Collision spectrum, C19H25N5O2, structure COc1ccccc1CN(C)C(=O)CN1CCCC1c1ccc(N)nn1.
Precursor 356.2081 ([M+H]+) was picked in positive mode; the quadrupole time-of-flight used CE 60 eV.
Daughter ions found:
77.039 4 C6H5+
80.050 5 C5H6N+
82.066 30 C5H8N+
91.055 87 C7H7+
93.071 7 C7H9+
96.056 18 C4H6N3+
121.067 28 C8H9O+
131.061 10 C8H7N2+
133.064 35 C9H9O+
135.079 6 C9H11O+
136.087 7 C7H10N3+
146.072 44 C8H8N3+
148.087 100 C8H10N3+
149.084 35 C7H9N4+
160.087 4 C9H10N3+
177.114 7 C9H13N4+
CCS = 189.4
